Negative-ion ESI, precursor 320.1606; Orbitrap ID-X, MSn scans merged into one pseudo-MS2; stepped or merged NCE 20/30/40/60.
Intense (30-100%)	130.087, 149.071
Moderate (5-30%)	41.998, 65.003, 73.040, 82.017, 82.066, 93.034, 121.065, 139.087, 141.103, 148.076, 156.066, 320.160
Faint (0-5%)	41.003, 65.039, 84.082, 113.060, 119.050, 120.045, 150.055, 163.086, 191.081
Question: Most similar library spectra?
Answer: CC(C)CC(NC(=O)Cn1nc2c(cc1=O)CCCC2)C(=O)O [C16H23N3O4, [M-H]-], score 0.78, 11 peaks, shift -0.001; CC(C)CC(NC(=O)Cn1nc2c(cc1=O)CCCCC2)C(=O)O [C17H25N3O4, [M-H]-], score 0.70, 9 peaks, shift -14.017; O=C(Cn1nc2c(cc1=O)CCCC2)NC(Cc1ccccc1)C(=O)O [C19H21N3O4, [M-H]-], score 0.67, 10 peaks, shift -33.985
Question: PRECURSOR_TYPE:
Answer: [M-H]-
Question: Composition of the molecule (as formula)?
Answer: C16H23N3O4
Question: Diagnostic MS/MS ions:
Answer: 41.998 = cyanate
Question: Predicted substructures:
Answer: carboxylic acid; amide
Question: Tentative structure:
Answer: CCC(C)C(NC(=O)Cn1nc2c(cc1=O)CCCC2)C(=O)O
